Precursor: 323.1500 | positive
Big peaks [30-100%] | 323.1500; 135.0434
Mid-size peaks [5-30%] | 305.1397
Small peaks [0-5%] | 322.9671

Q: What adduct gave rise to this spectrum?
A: [M+H]+
Q: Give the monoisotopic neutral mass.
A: 322.1430
Q: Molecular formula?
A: C18H18N4O2
Q: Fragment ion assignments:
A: 305.1397 C18H17N4O+, 135.0434 C8H7O2+
Q: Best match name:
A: N-{2-CYCLOBUTYL-[1,2,4]TRIAZOLO[1,5-A]PYRIDIN-8-YL}-2-METHOXYBENZAMIDE
Q: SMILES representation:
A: n12cccc(NC(=O)c3ccccc3OC)c1nc(C1CCC1)n2
Q: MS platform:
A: Orbitrap ID-X
Q: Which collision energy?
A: 20% (normalized)
